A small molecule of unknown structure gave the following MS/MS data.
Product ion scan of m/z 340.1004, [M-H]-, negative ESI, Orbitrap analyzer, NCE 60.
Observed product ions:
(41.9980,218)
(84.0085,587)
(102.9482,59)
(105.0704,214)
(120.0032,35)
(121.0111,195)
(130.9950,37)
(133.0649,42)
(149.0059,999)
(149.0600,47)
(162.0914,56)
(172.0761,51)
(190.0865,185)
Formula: C19H19NO3S. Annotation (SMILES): Cc1ccc(C(=O)NCC(O)c2cc(-c3ccco3)cs2)c(C)c1.
